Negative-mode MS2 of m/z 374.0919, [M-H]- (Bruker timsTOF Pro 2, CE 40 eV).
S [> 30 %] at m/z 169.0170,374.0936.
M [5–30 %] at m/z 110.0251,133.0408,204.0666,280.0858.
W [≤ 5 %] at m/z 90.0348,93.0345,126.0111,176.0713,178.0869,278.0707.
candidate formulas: C13H21ClF3N3O2S (-0.9 ppm), C18H18ClN3O4 (+1.6 ppm), C12H10F5N9 (+3.3 ppm); 127 CHNOPSFCl formulas within 10 ppm
formula: C18H18ClN3O4
smiles: NC(=O)c1ccc(NC(=O)C2CCN(C(=O)c3ccoc3)CC2)cc1Cl
name: N-(4-carbamoyl-3-chlorophenyl)-1-(furan-3-carbonyl)piperidine-4-carboxamide
